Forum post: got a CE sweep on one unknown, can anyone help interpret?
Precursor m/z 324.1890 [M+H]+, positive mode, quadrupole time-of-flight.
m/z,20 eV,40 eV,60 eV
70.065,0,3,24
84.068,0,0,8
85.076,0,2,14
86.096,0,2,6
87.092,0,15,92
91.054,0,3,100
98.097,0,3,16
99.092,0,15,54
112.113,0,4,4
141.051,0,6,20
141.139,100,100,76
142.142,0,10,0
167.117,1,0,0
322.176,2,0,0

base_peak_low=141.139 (C8H17N2+); base_peak_high=91.054 (C7H7+)
Top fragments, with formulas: 141.139 C8H17N2+; 141.051 C8H7F2+; 99.092 C5H11N2+; 98.097 C6H12N+; 91.054 C7H7+; 87.092 C4H11N2+; 85.076 C4H9N2+; 70.065 C4H8N+
Formula: C17H23F2N3O
SMILES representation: O=C(NC(c1ccccc1)C(F)F)N1CCN(C2CCC2)CC1
